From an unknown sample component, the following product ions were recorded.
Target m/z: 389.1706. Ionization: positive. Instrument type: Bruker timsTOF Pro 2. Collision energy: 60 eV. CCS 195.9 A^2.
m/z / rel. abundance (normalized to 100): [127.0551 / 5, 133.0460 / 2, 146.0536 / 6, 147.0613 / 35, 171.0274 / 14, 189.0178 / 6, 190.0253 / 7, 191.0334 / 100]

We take [M+H]+, so the intact neutral weighs 389.1706 - 1.0073 = 388.1633 Da.
Elemental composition C21H25FN2O2S (+3.2 ppm, RDBE 10), picked from 107 formulas within 10 ppm.
Assign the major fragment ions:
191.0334 C11H8FS+, loss of C10H18N2O2
190.0253 C11H7FS+, loss of C10H19N2O2
189.0178 C11H6FS+, loss of C10H20N2O2
These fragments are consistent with N-[(4-fluorophenyl)(thiophen-2-yl)methyl]-2-(octahydro-2H-1,4-benzoxazin-4-yl)acetamide, C21H25FN2O2S (c1ccc(C(NC(=O)CN2CCOC3CCCCC32)c2ccc(F)cc2)s1).
